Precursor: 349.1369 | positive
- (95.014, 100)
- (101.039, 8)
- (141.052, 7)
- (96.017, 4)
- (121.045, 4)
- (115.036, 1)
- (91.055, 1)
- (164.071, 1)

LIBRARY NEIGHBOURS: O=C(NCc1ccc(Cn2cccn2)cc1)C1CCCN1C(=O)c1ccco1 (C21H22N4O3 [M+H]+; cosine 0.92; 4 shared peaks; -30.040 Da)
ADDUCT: [M+H]+
NEUTRAL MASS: 348.1285
CANDIDATE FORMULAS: C10H17FN8O5 (-2.8 ppm), C18H18F2N2O3 (+3.1 ppm), C12H20F4N2O5 (-3.5 ppm), C12H20N4O8 (+4.3 ppm), C13H21FN4O4S (+8.2 ppm); 85 CHNOPSFCl formulas within 10 ppm
FORMULA: C18H18F2N2O3
NAME: N-[1-(3,4-difluorophenyl)ethyl]-1-(furan-2-carbonyl)pyrrolidine-2-carboxamide
SMILES: CC(NC(=O)C1CCCN1C(=O)c1ccco1)c1ccc(F)c(F)c1
INSTRUMENT: Bruker timsTOF Pro 2
COLLISION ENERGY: 60 eV
CCS: 183.2
